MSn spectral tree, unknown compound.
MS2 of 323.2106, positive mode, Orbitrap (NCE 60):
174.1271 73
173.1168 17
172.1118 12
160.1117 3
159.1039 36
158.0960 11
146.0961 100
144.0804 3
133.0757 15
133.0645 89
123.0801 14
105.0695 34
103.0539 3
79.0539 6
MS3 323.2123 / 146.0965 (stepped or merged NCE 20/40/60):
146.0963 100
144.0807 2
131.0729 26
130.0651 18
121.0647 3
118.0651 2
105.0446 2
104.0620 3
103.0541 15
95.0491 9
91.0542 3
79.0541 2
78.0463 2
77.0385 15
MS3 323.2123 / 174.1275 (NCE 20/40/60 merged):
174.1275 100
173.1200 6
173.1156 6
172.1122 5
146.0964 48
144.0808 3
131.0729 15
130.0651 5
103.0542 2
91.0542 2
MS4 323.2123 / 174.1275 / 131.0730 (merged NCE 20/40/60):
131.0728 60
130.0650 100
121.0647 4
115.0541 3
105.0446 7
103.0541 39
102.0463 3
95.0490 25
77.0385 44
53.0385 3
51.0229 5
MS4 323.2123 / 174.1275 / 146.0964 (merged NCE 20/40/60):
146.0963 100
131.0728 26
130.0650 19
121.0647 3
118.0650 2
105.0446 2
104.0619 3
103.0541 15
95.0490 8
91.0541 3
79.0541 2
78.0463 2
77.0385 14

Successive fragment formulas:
C21H27N2O+, minus C11H15NO gives C10H12N+
C21H27N2O+, minus C9H11NO gives C12H16N+, minus C3H7 gives C9H9N+
C21H27N2O+, minus C9H11NO gives C12H16N+, minus C2H4 gives C10H12N+
1. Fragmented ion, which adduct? [M+H]+
2. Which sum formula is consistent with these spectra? C21H26N2O
3. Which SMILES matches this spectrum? Cc1ccc(C(=O)NCCc2ccc3c(c2)CCCN3C)cc1C
